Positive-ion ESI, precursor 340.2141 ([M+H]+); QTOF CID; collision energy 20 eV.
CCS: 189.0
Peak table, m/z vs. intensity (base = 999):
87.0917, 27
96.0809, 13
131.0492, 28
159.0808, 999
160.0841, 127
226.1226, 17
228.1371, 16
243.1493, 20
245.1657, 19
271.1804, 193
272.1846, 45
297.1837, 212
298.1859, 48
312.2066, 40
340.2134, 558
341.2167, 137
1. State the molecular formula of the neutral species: C19H25N5O
2. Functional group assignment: amide, tertiary amine, benzene ring, pyrrolidine
3. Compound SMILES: CN(C)C1CN(C(=O)c2cccc(C3CCC3)c2)CC1n1ccnn1
